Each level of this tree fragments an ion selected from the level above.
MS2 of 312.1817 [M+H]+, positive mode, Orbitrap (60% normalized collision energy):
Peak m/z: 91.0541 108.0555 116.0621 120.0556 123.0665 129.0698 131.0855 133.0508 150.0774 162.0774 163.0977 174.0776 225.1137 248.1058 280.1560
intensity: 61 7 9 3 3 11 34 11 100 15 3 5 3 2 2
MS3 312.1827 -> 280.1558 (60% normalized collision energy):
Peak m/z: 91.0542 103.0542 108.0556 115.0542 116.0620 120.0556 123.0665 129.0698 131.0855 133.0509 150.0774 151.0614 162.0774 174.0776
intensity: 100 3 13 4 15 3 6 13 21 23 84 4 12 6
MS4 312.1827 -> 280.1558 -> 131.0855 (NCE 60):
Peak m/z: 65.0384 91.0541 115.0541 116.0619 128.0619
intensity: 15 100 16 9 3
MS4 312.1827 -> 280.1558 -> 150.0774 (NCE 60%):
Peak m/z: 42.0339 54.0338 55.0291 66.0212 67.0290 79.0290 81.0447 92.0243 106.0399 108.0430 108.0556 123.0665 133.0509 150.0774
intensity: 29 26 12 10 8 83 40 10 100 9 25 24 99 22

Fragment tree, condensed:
C17H22N5O+ -(CH4O)-> C16H18N5+ -(C6H7N5)-> C10H11+
C17H22N5O+ -(CH4O)-> C16H18N5+ -(C10H10)-> C6H8N5+
Question: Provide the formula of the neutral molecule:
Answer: C17H21N5O
Question: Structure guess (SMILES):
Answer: CCC(CNc1ncnc2c1ncn2C)(OC)c1ccccc1
